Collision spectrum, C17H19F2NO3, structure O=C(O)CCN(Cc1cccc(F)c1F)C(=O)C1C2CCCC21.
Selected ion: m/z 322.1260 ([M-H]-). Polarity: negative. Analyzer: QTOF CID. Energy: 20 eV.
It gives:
322.126 / 64, 250.104 / 100, 230.098 / 7, 213.071 / 4, 120.026 / 46
Collision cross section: 186.2
